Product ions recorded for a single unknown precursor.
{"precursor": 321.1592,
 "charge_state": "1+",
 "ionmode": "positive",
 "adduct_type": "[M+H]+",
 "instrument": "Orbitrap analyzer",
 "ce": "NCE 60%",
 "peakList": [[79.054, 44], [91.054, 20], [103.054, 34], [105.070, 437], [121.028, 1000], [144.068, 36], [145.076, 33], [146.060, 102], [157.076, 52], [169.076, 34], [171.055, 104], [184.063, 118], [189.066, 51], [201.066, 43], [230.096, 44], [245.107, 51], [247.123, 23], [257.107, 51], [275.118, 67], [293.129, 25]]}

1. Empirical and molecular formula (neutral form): C20H20N2O2
2. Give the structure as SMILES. CC(C)COc1ccc(C(=O)Nc2cccc3ncccc23)cc1
